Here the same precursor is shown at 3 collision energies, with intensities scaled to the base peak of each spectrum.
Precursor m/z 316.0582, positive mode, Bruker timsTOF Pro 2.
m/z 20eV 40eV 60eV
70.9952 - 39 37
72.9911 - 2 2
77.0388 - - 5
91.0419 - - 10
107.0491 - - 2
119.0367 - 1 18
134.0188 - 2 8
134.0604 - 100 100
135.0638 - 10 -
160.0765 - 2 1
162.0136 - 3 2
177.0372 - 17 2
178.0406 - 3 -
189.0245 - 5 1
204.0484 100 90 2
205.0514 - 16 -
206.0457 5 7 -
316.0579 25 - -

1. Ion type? [M+H]+
2. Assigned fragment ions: 204.0484 C11H10NOS+
3. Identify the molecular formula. C15H13N3OS2
4. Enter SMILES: COc1ccc(-c2nc(CSc3cnccn3)cs2)cc1
